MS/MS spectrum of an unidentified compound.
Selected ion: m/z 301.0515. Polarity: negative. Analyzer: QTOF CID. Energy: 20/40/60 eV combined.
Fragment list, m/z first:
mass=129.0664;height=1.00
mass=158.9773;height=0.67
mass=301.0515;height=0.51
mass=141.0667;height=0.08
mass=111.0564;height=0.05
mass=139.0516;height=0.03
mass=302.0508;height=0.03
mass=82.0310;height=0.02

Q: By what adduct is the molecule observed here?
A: [M-H]-
Q: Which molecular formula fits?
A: C13H16Cl2N2O2
Q: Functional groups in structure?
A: amide, alcohol, secondary amine, benzene ring, pyrrolidine, aryl chloride
Q: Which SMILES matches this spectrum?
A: O=C(NCCc1cccc(Cl)c1Cl)C1CC(O)CN1
